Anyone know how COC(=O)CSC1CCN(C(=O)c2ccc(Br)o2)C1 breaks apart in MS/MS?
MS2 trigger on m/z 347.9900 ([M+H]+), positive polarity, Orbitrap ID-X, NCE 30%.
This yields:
mz,abundance
172.9234,1.000
241.9814,0.507
162.0550,0.226
99.0263,0.209
159.0475,0.196
158.9441,0.135
127.0212,0.131
201.9501,0.125
134.0600,0.120
347.9899,0.071
315.9639,0.059
110.0600,0.048
